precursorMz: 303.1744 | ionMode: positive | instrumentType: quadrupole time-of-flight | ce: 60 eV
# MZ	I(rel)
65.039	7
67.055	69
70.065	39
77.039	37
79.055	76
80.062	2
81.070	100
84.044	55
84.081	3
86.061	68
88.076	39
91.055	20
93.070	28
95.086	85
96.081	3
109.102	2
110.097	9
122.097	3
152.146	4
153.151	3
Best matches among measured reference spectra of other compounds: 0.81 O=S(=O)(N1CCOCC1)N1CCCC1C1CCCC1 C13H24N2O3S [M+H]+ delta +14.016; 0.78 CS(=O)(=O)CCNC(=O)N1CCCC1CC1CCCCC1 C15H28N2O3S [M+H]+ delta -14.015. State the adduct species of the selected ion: [M+H]+. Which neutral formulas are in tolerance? C14H26N2O3S (+2.3 ppm), C15H19FN6 (+5.3 ppm), C15H27O4P (+8.0 ppm); 19 CHNOPSFCl formulas within 10 ppm. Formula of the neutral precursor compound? C14H26N2O3S. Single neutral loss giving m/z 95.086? C7H16N2O3S. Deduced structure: O=S(=O)(N1CCOCC1)N1CCCC1C1CCCCC1.
